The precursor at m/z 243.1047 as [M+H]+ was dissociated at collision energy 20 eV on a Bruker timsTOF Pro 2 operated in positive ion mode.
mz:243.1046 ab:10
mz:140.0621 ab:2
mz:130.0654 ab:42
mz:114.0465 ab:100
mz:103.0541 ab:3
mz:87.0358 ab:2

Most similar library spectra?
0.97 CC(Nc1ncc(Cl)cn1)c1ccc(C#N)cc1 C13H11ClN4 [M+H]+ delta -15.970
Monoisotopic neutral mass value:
242.0968
Formula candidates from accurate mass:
C10H20F2S2 (-0.1 ppm), C13H11FN4 (+2.7 ppm), C7H13F3N4O2 (-6.8 ppm); 16 CHNOPSFCl formulas within 10 ppm
Molecular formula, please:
C13H11FN4
Annotated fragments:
130.0654 C9H8N+; 114.0465 C4H5FN3+
Count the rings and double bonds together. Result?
10
Structural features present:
nitrile; benzene ring; pyrimidine; aryl fluoride
Molecular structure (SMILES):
CC(Nc1ncc(F)cn1)c1ccc(C#N)cc1
